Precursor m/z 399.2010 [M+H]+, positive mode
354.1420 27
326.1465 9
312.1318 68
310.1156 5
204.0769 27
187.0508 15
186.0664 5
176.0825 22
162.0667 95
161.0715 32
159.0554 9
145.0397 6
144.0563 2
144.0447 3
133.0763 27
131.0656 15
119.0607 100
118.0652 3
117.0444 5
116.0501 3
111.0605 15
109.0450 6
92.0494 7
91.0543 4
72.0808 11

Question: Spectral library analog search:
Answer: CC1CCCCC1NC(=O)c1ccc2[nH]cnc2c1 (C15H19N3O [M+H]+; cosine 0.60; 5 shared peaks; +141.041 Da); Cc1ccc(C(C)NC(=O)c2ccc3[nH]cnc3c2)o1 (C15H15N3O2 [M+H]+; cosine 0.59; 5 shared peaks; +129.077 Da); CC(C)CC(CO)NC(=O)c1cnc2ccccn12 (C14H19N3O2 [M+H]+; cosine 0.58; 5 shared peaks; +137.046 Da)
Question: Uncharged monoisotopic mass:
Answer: 398.1930
Question: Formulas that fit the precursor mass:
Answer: C19H25F3N4O2 (+1.9 ppm), C17H24F6N4 (+8.1 ppm), C24H25F3N2 (-8.2 ppm); 87 CHNOPSFCl formulas within 10 ppm
Question: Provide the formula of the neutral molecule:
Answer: C19H25F3N4O2
Question: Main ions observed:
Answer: 312.1318 C15H17F3N3O+, 162.0667 C8H8N3O+, 119.0607 C7H7N2+
Question: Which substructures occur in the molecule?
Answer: amide; tertiary amine; benzene ring; imidazole; trifluoromethyl
Question: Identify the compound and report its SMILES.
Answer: CN(C)CCn1c(=O)[nH]c2ccc(C(=O)NC3CCC(C(F)(F)F)CC3)cc21
Question: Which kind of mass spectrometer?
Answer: Bruker timsTOF Pro 2
Question: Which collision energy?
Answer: 60 eV
Question: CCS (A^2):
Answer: 206.3
